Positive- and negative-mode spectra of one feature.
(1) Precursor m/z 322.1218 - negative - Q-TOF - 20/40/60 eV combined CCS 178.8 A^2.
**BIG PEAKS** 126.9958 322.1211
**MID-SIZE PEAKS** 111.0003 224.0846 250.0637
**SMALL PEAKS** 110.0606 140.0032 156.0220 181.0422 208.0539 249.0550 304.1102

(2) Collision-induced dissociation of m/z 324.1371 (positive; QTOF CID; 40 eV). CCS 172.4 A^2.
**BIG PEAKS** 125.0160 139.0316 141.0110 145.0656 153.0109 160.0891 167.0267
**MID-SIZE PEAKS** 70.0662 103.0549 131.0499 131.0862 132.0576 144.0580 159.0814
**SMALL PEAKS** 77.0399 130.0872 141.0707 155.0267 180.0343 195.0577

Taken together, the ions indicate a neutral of 323.1291 from 322.1218 as [M-H]-; 323.1298 from 324.1371 as [M+H]+.
Give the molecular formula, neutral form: C17H22ClNO3
Q: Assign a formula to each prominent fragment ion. from the [M+H]+ precursor, 167.0267 C9H8ClO+, 153.0109 C8H6ClO+, 145.0656 C10H9O+, 141.0110 C7H6ClO+, 125.0160 C7H6Cl+
Report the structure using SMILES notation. O=C(O)CC1CCCN1Cc1cc(Cl)ccc1OCC1CC1
